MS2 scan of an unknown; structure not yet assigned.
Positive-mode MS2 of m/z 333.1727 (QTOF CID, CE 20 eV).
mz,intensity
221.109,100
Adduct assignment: [M+H]+. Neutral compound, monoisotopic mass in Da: 332.1649. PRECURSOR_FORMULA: C17H22FN4O2+. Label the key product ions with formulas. 221.109 C12H14FN2O+. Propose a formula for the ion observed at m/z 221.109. C12H14FN2O+. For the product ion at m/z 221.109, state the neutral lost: C5H8N2O. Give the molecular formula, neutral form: C17H21FN4O2. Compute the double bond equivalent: 9. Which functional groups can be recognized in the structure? lactam; aniline nitrogen; benzene ring; aryl fluoride. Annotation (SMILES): CC(C)c1noc(C(C)Nc2ccc(F)c(N3CCCC3=O)c2)n1.
